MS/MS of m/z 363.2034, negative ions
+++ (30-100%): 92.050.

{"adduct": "[M+HCOO]-", "formula": "C17H26N4O2", "name": "N-tert-butyl-4-[2-(pyridin-3-yl)acetamido]piperidine-1-carboxamide", "smiles": "CC(C)(C)NC(=O)N1CCC(NC(=O)Cc2cccnc2)CC1", "instrument": "Bruker timsTOF Pro 2", "collision_energy": "60 eV", "ccs": "189.9"}
